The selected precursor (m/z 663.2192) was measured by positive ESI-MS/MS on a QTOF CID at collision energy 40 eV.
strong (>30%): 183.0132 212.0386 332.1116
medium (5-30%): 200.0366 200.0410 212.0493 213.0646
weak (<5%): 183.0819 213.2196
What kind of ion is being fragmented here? [2M+H]+
Candidate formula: C15H19F2NO3S
Suggested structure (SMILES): O=S(=O)(NCC1CCCCC1(F)F)c1cccc2c1OCC2
